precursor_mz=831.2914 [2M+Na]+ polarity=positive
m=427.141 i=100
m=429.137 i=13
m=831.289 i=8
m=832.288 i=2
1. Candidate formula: C21H25ClN2O4
2. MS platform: Bruker timsTOF Pro 2
3. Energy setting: 20 eV
4. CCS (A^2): 282.3
